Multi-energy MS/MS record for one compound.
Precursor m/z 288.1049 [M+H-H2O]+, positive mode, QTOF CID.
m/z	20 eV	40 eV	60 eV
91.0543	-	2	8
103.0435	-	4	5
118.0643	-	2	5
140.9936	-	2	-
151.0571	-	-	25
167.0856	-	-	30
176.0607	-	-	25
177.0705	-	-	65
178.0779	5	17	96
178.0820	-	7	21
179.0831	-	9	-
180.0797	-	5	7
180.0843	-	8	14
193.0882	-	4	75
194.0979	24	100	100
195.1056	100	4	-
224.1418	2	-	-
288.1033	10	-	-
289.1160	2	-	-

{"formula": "C16H19NO3S", "smiles": "CCS(=O)(=O)c1ccc(NCc2ccccc2CO)cc1"}
